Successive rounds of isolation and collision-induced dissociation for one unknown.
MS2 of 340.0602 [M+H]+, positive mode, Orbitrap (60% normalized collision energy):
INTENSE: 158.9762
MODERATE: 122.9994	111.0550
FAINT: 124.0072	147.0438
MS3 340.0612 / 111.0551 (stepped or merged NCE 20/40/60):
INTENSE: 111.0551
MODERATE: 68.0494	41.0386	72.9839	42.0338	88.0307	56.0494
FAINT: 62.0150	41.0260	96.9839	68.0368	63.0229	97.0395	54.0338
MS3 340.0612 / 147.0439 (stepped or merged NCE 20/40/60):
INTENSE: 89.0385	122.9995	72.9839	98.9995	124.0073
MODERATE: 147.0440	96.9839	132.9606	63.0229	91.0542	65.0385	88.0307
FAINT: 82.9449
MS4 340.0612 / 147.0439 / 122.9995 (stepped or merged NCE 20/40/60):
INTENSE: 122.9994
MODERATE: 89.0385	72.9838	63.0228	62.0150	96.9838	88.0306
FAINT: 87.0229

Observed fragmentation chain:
C15H16Cl2N3O2+, minus C10H9Cl2NO gives C5H7N2O+
{"formula": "C15H15Cl2N3O2", "smiles": "CCN(Cc1ccc(Cl)c(Cl)c1)C(=O)c1ccnc(OC)n1"}
